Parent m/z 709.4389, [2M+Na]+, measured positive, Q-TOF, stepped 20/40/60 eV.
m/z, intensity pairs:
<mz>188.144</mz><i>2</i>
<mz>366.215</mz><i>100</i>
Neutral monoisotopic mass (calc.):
343.2260
Assigned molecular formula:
C20H29N3O2
Rings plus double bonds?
8
What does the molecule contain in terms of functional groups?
amide, tertiary amine, benzene ring, piperidine, pyrrolidine
Structural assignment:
O=C(CN1CCCCC1Cc1ccccc1)NCC(=O)N1CCCC1
